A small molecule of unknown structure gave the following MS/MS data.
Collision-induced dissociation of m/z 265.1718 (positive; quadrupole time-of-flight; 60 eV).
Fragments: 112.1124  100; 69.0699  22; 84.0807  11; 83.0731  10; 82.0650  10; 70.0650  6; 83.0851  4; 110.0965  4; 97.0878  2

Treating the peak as [M+H]+ leaves a neutral of 265.1718 - 1.0073 = 264.1645 Da.
Taking C15H21FN2O from the 10 candidates at 10 ppm (+2.8 ppm error, RDBE 6).
Fragment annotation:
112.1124 C7H14N+, loss of C8H8FNO
110.0965 C7H12N+, loss of C8H10FNO
84.0807 C5H10N+, loss of C10H12FNO; tetrahydropyridinium (piperidine type)
83.0851 C6H11+, loss of C9H11FN2O
83.0731 C5H9N+, loss of C10H13FNO
82.0650 C5H8N+, loss of C10H14FNO
70.0650 C4H8N+, loss of C11H14FNO
69.0699 C5H9+, loss of C10H13FN2O
Possible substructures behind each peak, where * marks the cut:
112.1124 *CN1CCCC(C)C1
110.0965 *CN1CCCC(C)C1
84.0807 *C1CCCN(*)C1
83.0851 *CCCC(C)C*
Solution: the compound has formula C15H21FN2O and SMILES Cc1ccc(F)cc1NC(=O)CN1CCCC(C)C1.
